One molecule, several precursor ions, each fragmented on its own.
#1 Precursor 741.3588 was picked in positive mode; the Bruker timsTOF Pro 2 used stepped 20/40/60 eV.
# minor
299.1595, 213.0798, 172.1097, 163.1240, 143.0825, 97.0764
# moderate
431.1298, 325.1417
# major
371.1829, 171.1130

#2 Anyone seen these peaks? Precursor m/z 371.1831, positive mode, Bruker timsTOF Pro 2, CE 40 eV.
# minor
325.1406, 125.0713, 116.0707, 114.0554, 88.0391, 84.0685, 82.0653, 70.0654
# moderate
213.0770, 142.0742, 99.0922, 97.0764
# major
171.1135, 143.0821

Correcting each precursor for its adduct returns 370.1758 from 741.3588 as [2M+H]+; 370.1758 from 371.1831 as [M+H]+.
formula	C18H22N6O3
fragments	from the [2M+H]+ precursor, 371.1829 C18H23N6O3+, 325.1417 C16H17N6O2+, 171.1130 C8H15N2O2+
smiles	CCOC(=O)N1CCN(Cc2nnc3n(C)c(=O)c4ccccc4n23)CC1
